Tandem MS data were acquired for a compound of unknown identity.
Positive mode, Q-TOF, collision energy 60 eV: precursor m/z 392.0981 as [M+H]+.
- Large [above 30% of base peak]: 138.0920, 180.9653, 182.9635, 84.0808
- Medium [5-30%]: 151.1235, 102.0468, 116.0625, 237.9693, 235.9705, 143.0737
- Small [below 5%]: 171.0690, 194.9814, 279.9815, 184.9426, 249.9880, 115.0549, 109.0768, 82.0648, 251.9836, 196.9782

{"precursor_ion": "C18H23BrN3O2+", "fragments": "235.9705 C10H7BrNO+, 151.1235 C9H15N2+, 143.0737 C10H9N+, 138.0920 C8H12NO+, 84.0808 C5H10N+", "formula": "C18H22BrN3O2", "groups": "amide, secondary amine, benzene ring, pyrrolidine, aryl bromide", "name": "3-[5-(2-bromophenyl)-1,3-oxazol-2-yl]-1-{2-[(methylamino)methyl]pyrrolidin-1-yl}propan-1-one", "smiles": "CNCC1CCCN1C(=O)CCc1ncc(-c2ccccc2Br)o1"}
